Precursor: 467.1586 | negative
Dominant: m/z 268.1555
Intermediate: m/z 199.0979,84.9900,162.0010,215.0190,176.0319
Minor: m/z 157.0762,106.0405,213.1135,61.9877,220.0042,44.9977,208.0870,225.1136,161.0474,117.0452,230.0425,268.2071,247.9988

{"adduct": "[M+HCOO]-", "neutral_mass": "422.1622", "formula": "C22H23ClN6O", "fragments": "213.1135 C12H13N4-, 199.0979 C11H11N4-, 157.0762 C10H9N2-, 106.0405 C5H4N3-", "instrument": "Orbitrap ID-X", "collision_energy": "NCE 60%"}
